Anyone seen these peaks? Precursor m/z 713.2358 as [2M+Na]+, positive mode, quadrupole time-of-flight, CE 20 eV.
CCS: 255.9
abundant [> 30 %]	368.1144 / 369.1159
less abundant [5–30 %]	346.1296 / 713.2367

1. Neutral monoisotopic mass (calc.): 345.1237
2. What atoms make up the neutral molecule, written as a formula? C16H16FN5O3
